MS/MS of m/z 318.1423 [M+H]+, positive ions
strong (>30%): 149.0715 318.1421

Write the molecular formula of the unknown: C17H17F2N3O. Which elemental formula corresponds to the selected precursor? C17H18F2N3O+. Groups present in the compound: amide, benzene ring, pyrazole, aryl fluoride. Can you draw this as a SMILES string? O=C(c1cc2n(n1)CCCC2)N1CCc2c(F)ccc(F)c2C1. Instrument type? Bruker timsTOF Pro 2. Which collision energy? 20 eV. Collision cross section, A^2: 171.5.
